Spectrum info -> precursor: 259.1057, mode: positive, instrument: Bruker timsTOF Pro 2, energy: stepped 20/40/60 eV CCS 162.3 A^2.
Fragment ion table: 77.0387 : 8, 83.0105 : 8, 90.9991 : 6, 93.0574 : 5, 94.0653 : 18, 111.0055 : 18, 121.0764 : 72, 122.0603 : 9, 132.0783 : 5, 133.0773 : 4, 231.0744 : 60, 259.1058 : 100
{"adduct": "[M+H]+", "neutral_mass": "258.0980", "fragments": "231.0744 C10H10F3N2O+; 121.0764 C7H9N2+; 111.0055 C3H2F3O+; 83.0105 C2H2F3+; 77.0387 C6H5+", "neutral_losses": "C2H4 (ethylene) to 231.0744", "formula": "C12H13F3N2O", "smiles": "O=C(CC(F)(F)F)Nc1ccc2c(c1)CCCN2", "name": "3,3,3-trifluoro-N-(1,2,3,4-tetrahydroquinolin-6-yl)propanamide"}
